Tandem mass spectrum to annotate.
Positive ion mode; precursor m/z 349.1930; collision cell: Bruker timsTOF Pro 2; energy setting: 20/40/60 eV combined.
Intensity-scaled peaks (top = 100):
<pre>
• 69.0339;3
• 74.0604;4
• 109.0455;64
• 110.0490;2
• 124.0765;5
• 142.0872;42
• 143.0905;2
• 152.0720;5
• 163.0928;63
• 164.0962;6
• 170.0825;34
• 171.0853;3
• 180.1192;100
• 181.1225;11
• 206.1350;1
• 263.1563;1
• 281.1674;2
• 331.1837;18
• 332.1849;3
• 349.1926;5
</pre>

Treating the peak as [M+H]+ leaves a neutral of 349.1930 - 1.0073 = 348.1857 Da.
Mass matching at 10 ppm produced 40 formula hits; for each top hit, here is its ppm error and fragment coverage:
C12H25FN8OS +0.3 ppm, 84%
C19H25FN2O3 +2.3 ppm, 93%
C13H26FN6O2P +5.3 ppm, 84%
Looks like C19H25FN2O3 is the answer: fragments fit, +2.3 ppm, RDBE 8.
Annotated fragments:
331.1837 C19H24FN2O2+, loss of water (H2O)
180.1192 C11H15FN+, loss of C8H11NO3
170.0825 C8H12NO3+, loss of C11H14FN
163.0928 C11H12F+, loss of C8H14N2O3
142.0872 C7H12NO2+, loss of C12H14FNO
109.0455 C7H6F+, loss of C12H20N2O3; fluorobenzyl
74.0604 C3H8NO+, loss of C16H18FNO2
69.0339 C4H5O+, loss of C15H21FN2O2
Fragment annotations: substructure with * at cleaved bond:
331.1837 *C(C)C(NC(=O)C1CC1)C(=O)NC1CCCC1c1ccc(F)cc1
180.1192 *NC1CCCC1c1ccc(F)cc1
170.0825 *C(=O)C(NC(=O)C1CC1)C(C)O
163.0928 *C1CCCC1c1ccc(F)cc1
Our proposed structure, CC(O)C(NC(=O)C1CC1)C(=O)NC1CCCC1c1ccc(F)cc1, matches the formula C19H25FN2O3.
